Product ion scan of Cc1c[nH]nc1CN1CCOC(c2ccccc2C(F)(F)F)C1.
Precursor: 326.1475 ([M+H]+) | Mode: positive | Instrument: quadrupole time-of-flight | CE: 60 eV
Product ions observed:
m/z = 68.0499 abundance = 10
m/z = 95.0608 abundance = 100
m/z = 128.0503 abundance = 8
m/z = 133.0459 abundance = 4
m/z = 148.0564 abundance = 25
m/z = 159.0430 abundance = 2
